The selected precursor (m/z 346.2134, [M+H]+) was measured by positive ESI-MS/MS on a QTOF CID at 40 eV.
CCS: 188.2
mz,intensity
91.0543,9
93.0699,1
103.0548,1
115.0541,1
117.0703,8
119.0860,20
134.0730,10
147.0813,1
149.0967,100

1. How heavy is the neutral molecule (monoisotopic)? 345.2052
2. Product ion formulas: 149.0967 C10H13O+; 134.0730 C7H8N3+; 119.0860 C9H11+
3. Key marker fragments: 91.0543 = benzyl/tropylium
4. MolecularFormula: C19H27N3O3
5. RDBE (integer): 8
6. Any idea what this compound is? 1-{1-[(2-ethyl-4-methoxyphenyl)methyl]azetidin-3-yl}-N-methyl-5-oxopyrrolidine-3-carboxamide
7. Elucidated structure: CCc1cc(OC)ccc1CN1CC(N2CC(C(=O)NC)CC2=O)C1
